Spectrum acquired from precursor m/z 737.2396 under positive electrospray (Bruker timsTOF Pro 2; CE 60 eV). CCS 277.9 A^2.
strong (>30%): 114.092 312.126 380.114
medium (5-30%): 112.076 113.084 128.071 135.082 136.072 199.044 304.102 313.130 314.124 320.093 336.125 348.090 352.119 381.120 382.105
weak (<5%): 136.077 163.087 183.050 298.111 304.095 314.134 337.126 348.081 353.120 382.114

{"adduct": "[2M+Na]+", "formula": "C16H23NO6S", "precursor_ion": "C32H46N2NaO12S2+", "fragments": "380.114 C16H23NNaO6S+, 312.126 C15H22NO4S+, 114.092 C6H12NO+, 113.084 C6H11NO+, 112.076 C6H10NO+", "smiles": "COCCc1ccc(S(=O)(=O)N2CCCC2(COC)C(=O)O)cc1"}
